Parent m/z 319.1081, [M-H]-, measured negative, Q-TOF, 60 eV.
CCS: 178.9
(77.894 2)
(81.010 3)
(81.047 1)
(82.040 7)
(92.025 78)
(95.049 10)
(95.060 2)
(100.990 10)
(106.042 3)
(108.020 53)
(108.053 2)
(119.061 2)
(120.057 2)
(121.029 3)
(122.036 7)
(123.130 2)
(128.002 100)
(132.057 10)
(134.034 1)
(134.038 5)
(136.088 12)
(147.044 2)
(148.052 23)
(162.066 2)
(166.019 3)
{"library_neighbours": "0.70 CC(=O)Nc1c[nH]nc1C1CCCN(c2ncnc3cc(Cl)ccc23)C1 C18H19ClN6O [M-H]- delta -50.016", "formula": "C14H17ClN6O", "precursor_ion": "C14H16ClN6O-", "smiles": "c1(C2CCCN(c3ncc(Cl)cn3)C2)n[nH]cc1NC(C)=O"}
